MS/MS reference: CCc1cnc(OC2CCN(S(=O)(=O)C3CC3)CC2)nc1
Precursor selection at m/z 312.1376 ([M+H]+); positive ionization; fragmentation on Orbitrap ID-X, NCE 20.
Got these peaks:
124.112 8
125.071 92 C6H9N2O+
134.027 62 C4H8NO2S+
186.058 8 C8H12NO2S+
188.074 100 C8H14NO2S+
